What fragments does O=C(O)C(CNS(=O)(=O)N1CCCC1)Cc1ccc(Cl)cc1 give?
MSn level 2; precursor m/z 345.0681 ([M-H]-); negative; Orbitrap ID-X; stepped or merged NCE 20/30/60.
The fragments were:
{"x": [41.998, 77.965, 78.973, 79.957, 80.965, 107.976, 149.039, 273.994, 345.068],
 "abundance": [6, 5, 6, 17, 10, 62, 9, 100, 8]}
